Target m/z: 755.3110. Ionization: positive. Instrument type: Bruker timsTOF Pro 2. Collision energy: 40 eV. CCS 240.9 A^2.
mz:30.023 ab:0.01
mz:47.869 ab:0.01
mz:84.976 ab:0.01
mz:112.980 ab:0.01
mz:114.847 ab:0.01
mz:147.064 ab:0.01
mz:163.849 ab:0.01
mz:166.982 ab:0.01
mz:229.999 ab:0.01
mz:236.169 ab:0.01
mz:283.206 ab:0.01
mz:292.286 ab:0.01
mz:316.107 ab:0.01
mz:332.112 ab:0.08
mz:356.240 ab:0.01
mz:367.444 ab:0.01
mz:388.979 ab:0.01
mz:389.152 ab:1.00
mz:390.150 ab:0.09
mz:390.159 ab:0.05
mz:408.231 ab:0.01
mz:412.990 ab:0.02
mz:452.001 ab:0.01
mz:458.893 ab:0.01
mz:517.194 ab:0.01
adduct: [2M+Na]+
formula: C18H26N2O4S
precursor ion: C36H52N4NaO8S2+
smiles: COC1(CC(=O)Nc2ccc(S(=O)(=O)NC3CCCC3)cc2)CCC1
